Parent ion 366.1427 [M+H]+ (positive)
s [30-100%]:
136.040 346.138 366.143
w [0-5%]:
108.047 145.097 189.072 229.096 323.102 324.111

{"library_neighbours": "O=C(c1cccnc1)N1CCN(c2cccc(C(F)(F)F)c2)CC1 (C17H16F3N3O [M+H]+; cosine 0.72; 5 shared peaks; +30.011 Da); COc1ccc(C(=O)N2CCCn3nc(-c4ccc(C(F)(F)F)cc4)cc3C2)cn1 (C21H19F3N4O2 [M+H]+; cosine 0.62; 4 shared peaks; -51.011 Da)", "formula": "C18H18F3N3O2", "precursor_ion": "C18H19F3N3O2+", "smiles": "Cc1cc(C(=O)N2CCN(c3ccc(C(F)(F)F)cc3)CC2)cc(O)n1", "name": "6-methyl-4-{4-[4-(trifluoromethyl)phenyl]piperazine-1-carbonyl}pyridin-2-ol", "instrument": "Bruker timsTOF Pro 2", "collision_energy": "20 eV", "ccs": "263.1"}
